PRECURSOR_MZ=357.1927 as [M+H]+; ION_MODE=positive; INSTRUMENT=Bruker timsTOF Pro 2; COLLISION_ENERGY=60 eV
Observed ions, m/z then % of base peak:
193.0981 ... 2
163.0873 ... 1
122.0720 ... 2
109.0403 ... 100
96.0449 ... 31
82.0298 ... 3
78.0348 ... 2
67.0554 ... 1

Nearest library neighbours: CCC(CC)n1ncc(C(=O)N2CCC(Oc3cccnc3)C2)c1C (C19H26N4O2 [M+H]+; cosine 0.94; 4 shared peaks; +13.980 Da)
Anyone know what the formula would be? C19H24N4O3
How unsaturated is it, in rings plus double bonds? 10
Suggested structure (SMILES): Cc1c(C(=O)N2CCC(Oc3ccncc3)C2)cnn1C1CCOCC1
